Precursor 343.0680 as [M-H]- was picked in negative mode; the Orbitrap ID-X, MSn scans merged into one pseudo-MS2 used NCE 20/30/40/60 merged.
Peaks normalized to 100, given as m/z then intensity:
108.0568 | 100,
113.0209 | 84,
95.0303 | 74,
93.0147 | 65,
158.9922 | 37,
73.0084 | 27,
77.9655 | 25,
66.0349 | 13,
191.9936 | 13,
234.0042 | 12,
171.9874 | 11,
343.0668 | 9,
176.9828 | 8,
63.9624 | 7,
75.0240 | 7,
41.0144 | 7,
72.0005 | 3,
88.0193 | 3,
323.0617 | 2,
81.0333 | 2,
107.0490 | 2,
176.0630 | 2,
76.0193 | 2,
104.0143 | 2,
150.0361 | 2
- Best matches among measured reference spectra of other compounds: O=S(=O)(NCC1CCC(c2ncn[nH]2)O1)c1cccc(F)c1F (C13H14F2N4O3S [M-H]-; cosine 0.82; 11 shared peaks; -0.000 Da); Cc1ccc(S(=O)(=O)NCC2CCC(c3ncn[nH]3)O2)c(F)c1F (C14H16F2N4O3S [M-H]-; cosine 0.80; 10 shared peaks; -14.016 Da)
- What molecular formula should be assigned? C13H14F2N4O3S
- Main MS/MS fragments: 158.9922 C6H4FO2S-, 113.0209 C6H3F2-, 108.0568 C5H6N3-, 95.0303 C6H4F-, 93.0147 C6H2F-, 77.9655 NO2S-, 73.0084 C6H-, 66.0349 C4H4N-
- Proposed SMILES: O=S(=O)(NCC1CCC(c2ncn[nH]2)O1)c1ccc(F)cc1F
